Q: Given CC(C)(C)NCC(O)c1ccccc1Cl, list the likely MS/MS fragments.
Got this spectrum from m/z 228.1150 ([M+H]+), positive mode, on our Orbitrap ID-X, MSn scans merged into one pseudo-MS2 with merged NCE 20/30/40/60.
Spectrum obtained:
mz:57.0699 ab:145
mz:91.0541 ab:208
mz:117.0573 ab:37
mz:118.0651 ab:333
mz:119.0729 ab:479
mz:154.0417 ab:999
mz:172.0525 ab:170
mz:228.1152 ab:121
